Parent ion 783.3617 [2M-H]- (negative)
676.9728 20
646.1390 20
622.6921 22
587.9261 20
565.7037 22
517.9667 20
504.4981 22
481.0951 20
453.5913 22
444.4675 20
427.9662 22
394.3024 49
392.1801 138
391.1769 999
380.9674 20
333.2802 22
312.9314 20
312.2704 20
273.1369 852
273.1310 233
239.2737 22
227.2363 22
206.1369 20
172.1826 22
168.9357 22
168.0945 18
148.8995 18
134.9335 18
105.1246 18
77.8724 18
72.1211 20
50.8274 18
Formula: C22H24N4O3
Fragments: 391.1769 C22H23N4O3-, 273.1369 C14H17N4O2-
Smiles: O=C(Nc1cccc(N2CCNC2=O)c1)C1CCCN1C(=O)Cc1ccccc1
Instrument: Bruker timsTOF Pro 2
Collision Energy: stepped 20/40/60 eV
Ccs: 268.0
